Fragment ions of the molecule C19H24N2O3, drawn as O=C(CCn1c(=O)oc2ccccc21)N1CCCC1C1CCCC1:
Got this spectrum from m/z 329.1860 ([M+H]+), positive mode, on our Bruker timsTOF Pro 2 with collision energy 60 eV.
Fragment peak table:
above 30% of base peak | 77.039 [C6H5+] / 148.040 [C8H6NO2+]
5-30% | 79.054 [C6H7+] / 81.070 [C6H9+] / 104.050 [C7H6N+] / 136.040 [C7H6NO2+]
below 5% | 67.055 [C5H7+] / 140.144 [C9H18N+]
Collision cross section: 180.7
